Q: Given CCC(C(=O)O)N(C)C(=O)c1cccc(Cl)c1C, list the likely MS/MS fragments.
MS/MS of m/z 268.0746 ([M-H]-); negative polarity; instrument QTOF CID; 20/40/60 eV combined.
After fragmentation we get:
# large
125.0166 222.0690 224.0842 268.0744
# medium
181.0297 182.0372 188.1074 196.0889
# small
98.0609 194.0369 208.0532
